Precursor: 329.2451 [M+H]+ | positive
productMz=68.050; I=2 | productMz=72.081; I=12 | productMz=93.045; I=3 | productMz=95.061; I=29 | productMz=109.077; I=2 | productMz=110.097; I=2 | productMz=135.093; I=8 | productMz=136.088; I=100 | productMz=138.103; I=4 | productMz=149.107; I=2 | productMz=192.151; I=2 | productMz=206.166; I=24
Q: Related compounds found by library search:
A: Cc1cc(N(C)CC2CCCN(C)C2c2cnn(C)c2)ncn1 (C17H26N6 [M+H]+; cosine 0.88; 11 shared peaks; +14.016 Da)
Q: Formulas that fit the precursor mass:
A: C20H31F3 (+0.1 ppm), C18H28N6 (+0.8 ppm), C22H32O2 (-7.3 ppm), C15H32N6S (-9.4 ppm); 11 CHNOPSFCl formulas within 10 ppm
Q: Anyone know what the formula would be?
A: C18H28N6
Q: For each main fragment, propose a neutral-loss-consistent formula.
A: 206.166 C12H20N3+, 136.088 C7H10N3+, 135.093 C8H11N2+, 95.061 C5H7N2+, 72.081 C4H10N+
Q: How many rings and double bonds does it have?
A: 8
Q: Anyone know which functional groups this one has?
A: tertiary amine, piperidine, pyrazole, pyrimidine
Q: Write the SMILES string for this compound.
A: CCN1CCCC(CN(C)c2cc(C)ncn2)C1c1cnn(C)c1
Q: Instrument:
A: Bruker timsTOF Pro 2
Q: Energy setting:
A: 40 eV
Q: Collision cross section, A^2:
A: 180.2
